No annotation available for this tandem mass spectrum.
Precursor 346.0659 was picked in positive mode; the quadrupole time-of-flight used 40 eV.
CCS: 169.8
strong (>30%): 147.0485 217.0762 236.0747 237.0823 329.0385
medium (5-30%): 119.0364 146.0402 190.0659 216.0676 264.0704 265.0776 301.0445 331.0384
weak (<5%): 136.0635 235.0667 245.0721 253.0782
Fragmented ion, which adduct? [M+H]+
Can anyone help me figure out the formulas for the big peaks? 329.0385 C16H10FN2O3S+, 301.0445 C15H10FN2O2S+, 146.0402 C9H5FN+, 119.0364 C7H5NO+
m/z 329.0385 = C16H10FN2O3S+
Determine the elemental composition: C16H12FN3O3S
Detected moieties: amide, aniline nitrogen, sulfonamide, benzene ring, pyridine, aryl fluoride
Inferred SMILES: NC(=O)c1ccccc1NS(=O)(=O)c1ccc(F)c2ncccc12
